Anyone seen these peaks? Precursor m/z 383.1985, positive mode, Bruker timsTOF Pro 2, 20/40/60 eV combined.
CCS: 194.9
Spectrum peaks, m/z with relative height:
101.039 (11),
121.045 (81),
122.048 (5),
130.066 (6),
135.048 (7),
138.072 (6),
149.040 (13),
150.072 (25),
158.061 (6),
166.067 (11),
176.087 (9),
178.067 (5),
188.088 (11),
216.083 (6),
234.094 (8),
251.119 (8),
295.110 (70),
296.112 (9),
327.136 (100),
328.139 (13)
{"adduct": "[M+H]+", "formula": "C19H27FN2O5", "smiles": "COC(C)(C(=O)NCC1(O)CN(C(=O)OC(C)(C)C)C1)c1ccccc1F"}
